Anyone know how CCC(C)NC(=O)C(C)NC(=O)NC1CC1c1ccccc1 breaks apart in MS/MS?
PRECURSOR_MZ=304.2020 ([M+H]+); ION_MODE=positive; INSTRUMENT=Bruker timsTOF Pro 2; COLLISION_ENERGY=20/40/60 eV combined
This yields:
      peak         mz  INTENSITY annotation
===========================================
         1    145.134        999  C7H17N2O+
         2    203.118        149 C12H15N2O+
         3    231.113        114 C13H15N2O2+
         4    115.053         93
         5    171.113         91 C8H15N2O2+
         6    117.071         83      C9H9+
         7     74.097         57    C4H12N+
         8    134.097         52    C9H12N+
         9     91.055         50      C7H7+
        10     88.040         25
Collision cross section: 252.9
